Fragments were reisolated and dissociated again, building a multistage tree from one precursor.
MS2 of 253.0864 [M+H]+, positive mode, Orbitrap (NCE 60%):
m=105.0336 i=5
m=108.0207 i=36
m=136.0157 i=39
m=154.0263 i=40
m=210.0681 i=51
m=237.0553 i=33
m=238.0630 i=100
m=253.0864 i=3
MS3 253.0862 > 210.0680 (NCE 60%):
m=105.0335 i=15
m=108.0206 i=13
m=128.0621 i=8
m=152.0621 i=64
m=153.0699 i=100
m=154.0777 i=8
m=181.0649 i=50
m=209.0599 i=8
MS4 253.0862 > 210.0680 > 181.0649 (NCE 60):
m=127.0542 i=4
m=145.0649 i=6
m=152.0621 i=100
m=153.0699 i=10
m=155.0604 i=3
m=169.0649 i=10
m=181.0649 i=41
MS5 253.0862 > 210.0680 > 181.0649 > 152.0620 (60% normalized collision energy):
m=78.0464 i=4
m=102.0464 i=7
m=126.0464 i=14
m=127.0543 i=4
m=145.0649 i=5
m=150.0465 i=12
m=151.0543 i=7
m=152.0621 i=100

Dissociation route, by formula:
C16H13O3+ -(C2H3O)-> C14H10O2+ -(CHO)-> C13H9O+ -(CHO)-> C12H8+
FORMULA: C16H12O3
CLASS: Flavonoids / O-methylated flavonoids
NAME: 5-Methoxyflavone
SMILES: COc1cccc2oc(-c3ccccc3)cc(=O)c12
